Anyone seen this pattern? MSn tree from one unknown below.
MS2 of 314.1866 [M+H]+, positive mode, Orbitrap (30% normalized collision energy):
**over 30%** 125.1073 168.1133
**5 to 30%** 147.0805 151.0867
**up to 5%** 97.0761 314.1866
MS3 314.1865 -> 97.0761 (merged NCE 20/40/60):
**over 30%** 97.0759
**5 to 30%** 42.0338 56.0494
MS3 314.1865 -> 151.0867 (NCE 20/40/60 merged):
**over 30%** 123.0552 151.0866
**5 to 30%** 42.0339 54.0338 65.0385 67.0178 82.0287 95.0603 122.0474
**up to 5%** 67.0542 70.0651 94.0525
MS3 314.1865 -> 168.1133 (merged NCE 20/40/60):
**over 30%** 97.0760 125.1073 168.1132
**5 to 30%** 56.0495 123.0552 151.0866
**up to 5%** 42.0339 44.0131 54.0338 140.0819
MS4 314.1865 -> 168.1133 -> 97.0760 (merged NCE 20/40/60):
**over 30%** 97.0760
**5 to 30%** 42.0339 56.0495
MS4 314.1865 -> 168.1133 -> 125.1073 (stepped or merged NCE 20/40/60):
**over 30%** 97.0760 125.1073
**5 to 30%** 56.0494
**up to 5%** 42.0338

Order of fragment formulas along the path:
C18H24N3O2+ -(C13H15NO2)-> C5H9N2+
C18H24N3O2+ -(C10H13NO)-> C8H11N2O+
C18H24N3O2+ -(C10H10O)-> C8H14N3O+ -(C3H5NO)-> C5H9N2+
C18H24N3O2+ -(C10H10O)-> C8H14N3O+ -(CHNO)-> C7H13N2+
Q: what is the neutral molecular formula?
C18H23N3O2
SMILES:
CCn1nc(C)c(C(=O)NC2COc3c2ccc(C)c3C)c1C
